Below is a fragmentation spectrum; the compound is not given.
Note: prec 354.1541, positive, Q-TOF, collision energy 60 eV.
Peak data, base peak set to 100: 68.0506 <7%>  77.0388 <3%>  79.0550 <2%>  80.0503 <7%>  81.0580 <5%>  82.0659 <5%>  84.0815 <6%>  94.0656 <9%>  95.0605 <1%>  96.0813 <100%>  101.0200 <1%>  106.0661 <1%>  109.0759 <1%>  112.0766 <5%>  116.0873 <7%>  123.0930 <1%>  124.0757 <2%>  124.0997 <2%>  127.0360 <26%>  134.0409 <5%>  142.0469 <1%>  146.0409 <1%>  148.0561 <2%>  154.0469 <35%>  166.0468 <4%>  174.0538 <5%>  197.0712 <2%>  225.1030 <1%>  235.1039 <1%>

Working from [M+H]+: M = 354.1541 - 1.0073 = 353.1468 Da.
Of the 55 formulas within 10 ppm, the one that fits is C16H18F3N5O (+1.4 ppm, RDBE 9).
Product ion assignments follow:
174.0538 C8H7F3N+, loss of C8H12N4O
96.0813 C6H10N+, loss of C10H9F3N4O
94.0656 C6H8N+, loss of C10H11F3N4O
84.0815 C5H10N+, loss of C11H9F3N4O; tetrahydropyridinium (piperidine type)
68.0506 C4H6N+, loss of C12H13F3N4O
Cleaved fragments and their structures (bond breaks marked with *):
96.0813 *CN1CCCC(*)C1
84.0815 *C1CCCN(*)C1
Structure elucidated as O=C(CN1CCCC(n2ccnn2)C1)Nc1ccccc1C(F)(F)F; its formula is C16H18F3N5O.
